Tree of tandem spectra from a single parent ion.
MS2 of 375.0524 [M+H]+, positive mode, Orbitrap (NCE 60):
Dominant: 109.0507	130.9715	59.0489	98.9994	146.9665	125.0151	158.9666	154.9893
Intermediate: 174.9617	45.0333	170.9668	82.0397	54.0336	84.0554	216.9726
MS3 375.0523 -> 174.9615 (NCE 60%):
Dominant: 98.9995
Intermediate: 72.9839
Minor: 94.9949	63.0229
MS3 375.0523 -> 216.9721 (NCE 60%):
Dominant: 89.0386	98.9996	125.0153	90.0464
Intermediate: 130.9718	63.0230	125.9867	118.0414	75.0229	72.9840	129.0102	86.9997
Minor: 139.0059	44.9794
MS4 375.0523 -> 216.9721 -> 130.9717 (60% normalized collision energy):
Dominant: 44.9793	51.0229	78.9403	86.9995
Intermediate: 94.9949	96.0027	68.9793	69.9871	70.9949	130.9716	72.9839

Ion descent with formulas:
C13H16ClN4O5S+ -(C7H12N4O3)-> C6H4ClO2S+
C13H16ClN4O5S+ -(C5H10N4O2)-> C8H6ClO3S+ -(C3H2O3)-> C5H4ClS+
Formula: C13H15ClN4O5S
Smiles: COCCOc1ccc(Cl)cc1S(=O)(=O)NC(=O)c1cnnn1C
